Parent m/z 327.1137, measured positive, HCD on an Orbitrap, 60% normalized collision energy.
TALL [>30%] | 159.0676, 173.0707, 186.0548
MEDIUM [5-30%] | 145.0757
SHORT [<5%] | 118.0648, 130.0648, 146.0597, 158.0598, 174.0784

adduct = [M+H]+
formula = C18H15FN2O3
fragments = 186.0548 C11H8NO2+; 173.0707 C10H9N2O+; 159.0676 C10H9NO+; 145.0757 C9H9N2+; 118.0648 C8H8N+
smiles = O=C(COc1ccc(F)cc1)NCc1ccnc(-c2ccco2)c1
